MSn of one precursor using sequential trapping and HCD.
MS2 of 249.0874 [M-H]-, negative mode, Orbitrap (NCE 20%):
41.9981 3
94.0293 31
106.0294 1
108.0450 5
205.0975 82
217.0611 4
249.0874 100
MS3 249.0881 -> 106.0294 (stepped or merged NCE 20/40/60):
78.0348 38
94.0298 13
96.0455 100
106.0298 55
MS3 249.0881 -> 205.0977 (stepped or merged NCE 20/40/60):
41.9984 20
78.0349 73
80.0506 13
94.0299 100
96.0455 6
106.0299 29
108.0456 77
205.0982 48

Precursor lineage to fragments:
C12H13N2O4- -(C6H9NO3)-> C6H4NO-
C12H13N2O4- -(CO2)-> C11H13N2O2-
1. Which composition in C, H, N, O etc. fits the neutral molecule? C12H14N2O4
2. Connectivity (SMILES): COc1ncccc1C(=O)N1CCC(C(=O)O)C1
